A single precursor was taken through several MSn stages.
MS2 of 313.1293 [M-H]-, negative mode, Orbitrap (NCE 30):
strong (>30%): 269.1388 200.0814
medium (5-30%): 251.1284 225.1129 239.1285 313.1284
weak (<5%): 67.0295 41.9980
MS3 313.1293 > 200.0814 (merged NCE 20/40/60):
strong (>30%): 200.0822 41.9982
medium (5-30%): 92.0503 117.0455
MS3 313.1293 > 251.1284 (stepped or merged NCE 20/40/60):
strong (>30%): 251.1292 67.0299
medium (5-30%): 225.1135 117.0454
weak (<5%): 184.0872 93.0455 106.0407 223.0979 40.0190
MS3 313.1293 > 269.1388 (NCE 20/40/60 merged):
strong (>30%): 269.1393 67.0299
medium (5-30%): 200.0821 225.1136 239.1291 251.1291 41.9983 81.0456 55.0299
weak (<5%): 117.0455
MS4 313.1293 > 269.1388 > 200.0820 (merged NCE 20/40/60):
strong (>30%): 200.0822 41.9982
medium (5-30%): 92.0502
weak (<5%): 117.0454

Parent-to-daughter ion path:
C16H17N4O3- -(C5H7NO2)-> C11H10N3O-
C16H17N4O3- -(CH2O3)-> C15H15N4-
C16H17N4O3- -(CO2)-> C15H17N4O- -(C4H7N)-> C11H10N3O-
{"formula": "C16H18N4O3", "smiles": "Cc1cc(Nc2ccccc2C(=O)O)nc(N2CCOCC2)n1"}
